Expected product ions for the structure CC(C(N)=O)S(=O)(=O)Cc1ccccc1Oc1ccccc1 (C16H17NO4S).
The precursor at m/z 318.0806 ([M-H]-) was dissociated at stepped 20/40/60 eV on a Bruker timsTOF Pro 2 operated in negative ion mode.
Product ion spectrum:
(93.0343;27) C6H5O-
(116.9893;38) C3H3NO2S-
(133.0647;3)
(134.9994;100) C3H5NO3S-
(181.0330;22) C9H9O2S-
(211.1128;13)
(254.1183;3)
(318.0805;31) C16H16NO4S-
